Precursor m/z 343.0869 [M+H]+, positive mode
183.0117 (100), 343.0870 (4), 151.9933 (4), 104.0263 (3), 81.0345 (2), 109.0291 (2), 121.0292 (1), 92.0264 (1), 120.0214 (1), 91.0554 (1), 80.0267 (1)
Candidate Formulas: C9H19F4N2O3PS (+1.8 ppm), C16H20ClO4P (+2.5 ppm), C16H14N4O3S (+2.8 ppm), C7H18Cl2F2N6O3 (+3.1 ppm), C13H18ClF3N2OS (+4.6 ppm); 105 CHNOPSFCl formulas within 10 ppm
Formula: C16H14N4O3S
Rdbe: 12
Smiles: CS(=O)(=O)c1ccccc1C(=O)Nc1cccc(-c2nnc[nH]2)c1
Instrument: Bruker timsTOF Pro 2
Collision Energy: 20/40/60 eV combined
Ccs: 171.8
